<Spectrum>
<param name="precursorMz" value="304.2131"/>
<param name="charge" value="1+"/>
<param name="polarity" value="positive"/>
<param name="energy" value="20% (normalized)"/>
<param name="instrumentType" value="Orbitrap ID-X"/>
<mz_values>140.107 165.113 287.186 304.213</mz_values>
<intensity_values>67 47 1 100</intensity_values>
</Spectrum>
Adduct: [M+H]+
Candidate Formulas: C16H25N5O (-0.3 ppm), C16H33NS2 (+1.3 ppm), C11H25F4N5 (+4.0 ppm), C13H26FN5O2 (-4.1 ppm), C15H29NO5 (+4.1 ppm)
Formula: C16H25N5O
Precursor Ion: C16H26N5O+
Fragments: 165.113 C8H13N4+, 140.107 C8H14NO+
Smiles: O=C(CCC1CCNCC1)N1CCN(c2cnccn2)CC1
